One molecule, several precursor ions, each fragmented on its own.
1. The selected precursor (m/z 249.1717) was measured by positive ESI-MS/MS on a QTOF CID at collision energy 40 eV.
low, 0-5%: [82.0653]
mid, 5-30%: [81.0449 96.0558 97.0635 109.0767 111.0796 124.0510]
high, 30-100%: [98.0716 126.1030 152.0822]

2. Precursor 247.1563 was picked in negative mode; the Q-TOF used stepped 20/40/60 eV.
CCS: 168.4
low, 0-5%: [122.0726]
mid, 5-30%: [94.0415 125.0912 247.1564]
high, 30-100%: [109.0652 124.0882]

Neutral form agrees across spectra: 248.1644 from 249.1717 as [M+H]+, 248.1636 from 247.1563 as [M-H]-.
Assigned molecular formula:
C13H20N4O
For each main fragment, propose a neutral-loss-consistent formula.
from the [M-H]- precursor, 124.0882 C6H10N3-; 122.0726 C6H8N3-; 109.0652 C7H9O-; 94.0415 C4H4N3-
Resolved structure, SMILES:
N(C(=O)NC1CC2CC2C1)c1cc(CC)nn1C
